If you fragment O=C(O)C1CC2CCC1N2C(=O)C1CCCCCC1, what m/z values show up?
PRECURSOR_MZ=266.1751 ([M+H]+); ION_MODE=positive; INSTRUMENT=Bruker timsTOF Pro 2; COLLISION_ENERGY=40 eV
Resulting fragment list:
#Product m/z	intensity	Annotation
68.049	4	C4H6N+
69.070	5	C5H9+
79.054	3	C6H7+
80.049	34	C5H6N+
81.070	18	C6H9+
96.081	6	C6H10N+
97.101	51	C7H13+
124.076	100	C7H10NO+
142.087	57	C7H12NO2+
Collision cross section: 160.3
